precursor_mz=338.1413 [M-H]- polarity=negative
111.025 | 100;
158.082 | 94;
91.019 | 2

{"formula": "C17H22FNO5", "rdbe": "7", "smiles": "O=C(O)CN(C(=O)CCCOc1ccccc1F)C1CCOCC1", "instrument": "Bruker timsTOF Pro 2", "collision_energy": "40 eV", "ccs": "183.2"}
